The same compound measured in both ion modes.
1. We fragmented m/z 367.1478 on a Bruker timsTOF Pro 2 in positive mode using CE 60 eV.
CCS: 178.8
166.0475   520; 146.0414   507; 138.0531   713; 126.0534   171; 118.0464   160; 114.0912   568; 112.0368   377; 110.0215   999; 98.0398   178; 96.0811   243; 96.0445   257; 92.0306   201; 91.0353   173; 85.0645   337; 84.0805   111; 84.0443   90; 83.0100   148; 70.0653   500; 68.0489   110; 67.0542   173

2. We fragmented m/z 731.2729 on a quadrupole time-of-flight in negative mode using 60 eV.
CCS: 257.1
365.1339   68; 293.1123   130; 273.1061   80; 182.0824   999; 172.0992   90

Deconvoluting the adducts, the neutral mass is 366.1405 from 367.1478 as [M+H]+; 366.1401 from 731.2729 as [2M-H]-.
FORMULA	C15H21F3N2O5
FRAGMENTS	from the [2M-H]- precursor, 293.1123 C12H16F3N2O3-; 273.1061 C12H15F2N2O3-; 182.0824 C9H12NO3-; 172.0992 C8H14NO3-
SMILES	O=C(O)CCN(CC1CCCO1)C(=O)C1CC(=O)N(CC(F)(F)F)C1
